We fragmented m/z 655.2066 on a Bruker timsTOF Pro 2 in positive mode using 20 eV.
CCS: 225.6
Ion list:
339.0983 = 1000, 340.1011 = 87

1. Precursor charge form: [2M+Na]+
2. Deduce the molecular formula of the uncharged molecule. C14H13FN6O2
